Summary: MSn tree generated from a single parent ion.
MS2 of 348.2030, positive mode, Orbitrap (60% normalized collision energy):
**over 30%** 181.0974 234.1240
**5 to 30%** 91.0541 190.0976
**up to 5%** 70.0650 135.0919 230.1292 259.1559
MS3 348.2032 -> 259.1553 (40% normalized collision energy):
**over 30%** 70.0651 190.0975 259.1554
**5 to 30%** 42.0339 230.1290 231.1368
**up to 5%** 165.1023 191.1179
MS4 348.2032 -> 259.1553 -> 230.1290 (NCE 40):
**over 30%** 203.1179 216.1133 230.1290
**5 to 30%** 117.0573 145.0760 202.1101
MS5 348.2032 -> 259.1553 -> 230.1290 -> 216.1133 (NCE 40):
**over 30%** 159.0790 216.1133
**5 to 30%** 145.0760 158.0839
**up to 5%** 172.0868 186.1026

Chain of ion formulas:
C17H26N5O3+ -(C3H7NO2)-> C14H19N4O+ -(CH3N)-> C13H16N3O+ -(CH2)-> C12H14N3O+
Adduct	[M+H]+
Formula	C17H25N5O3
Smiles	CCNC(=O)N1CCN(C(=O)c2cc(N3CCOCC3)ccn2)CC1
